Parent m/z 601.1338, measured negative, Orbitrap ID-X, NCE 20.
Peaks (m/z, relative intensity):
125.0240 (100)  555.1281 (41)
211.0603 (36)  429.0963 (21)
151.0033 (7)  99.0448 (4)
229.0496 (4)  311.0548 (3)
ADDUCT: [M+HCOO]-
CANDIDATE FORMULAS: C14H31Cl2F5N8OS2 (-0.6 ppm), C34H22FN2O3P (+0.7 ppm), C31H20F4N4S (+2.0 ppm), C31H24O10 (-2.4 ppm), C18H23F3N6O11 (-3.8 ppm); 374 CHNOPSFCl formulas within 5 ppm
FORMULA: C31H24O10
FRAGMENTS: 555.1281 C31H23O10-; 429.0963 C25H17O7-; 311.0548 C17H11O6-; 229.0496 C13H9O4-; 151.0033 C7H3O4-; 125.0240 C6H5O3-; 99.0448 C5H7O2-
NEUTRAL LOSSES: CH2O2 (formic acid from the adduct) to 555.1281
NP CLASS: Shikimates and Phenylpropanoids > Flavonoids
SMILES: COc1ccc(C2Oc3cc(O)cc(O)c3C(=O)C2C2C(=O)c3c(O)cc(O)cc3OC2c2ccc(O)cc2)cc1
NAME: Sikokianin C
REPORTED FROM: Wikstroemia indica, Wikstroemia sikokiana and others
